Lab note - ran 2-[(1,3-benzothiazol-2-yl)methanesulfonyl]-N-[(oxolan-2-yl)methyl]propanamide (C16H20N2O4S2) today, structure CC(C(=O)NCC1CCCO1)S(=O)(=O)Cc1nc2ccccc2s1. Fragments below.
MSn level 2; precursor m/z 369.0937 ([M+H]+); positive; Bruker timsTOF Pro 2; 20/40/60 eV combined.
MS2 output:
30-100%: 148.022 [C8H6NS+] 149.030 [C8H7NS+] 176.053 204.048 369.095 [C16H21N2O4S2+]. 5-30%: 84.057 [C5H8O+] 85.064 [C5H9O+] 102.091 [C5H12NO+] 104.050 108.003 109.011 151.029 268.010 [C11H10NO3S2+]. 0-5%: 117.057 121.011 136.022 [C7H6NS+] 164.017 178.050 206.046 270.006.
CCS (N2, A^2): 179.8
